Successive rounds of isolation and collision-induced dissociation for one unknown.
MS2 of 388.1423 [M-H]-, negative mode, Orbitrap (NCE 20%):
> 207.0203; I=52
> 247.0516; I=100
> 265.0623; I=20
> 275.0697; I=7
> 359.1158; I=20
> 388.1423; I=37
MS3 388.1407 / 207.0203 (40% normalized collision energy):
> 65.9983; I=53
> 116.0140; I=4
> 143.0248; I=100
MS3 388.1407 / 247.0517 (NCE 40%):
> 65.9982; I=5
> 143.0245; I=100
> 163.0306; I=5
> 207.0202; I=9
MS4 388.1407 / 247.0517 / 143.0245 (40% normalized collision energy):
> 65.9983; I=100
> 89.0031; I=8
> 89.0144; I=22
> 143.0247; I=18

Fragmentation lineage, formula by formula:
C18H19FN5O4-, minus C6H16FN3O2 gives C12H3N2O2-
Determine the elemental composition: C18H20FN5O4. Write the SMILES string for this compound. C1C(CN)C(=NOC)CN1c1nc2c(cc1F)c(=O)c(C(=O)O)cn2C1CC1. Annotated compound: Gemifloxacin.
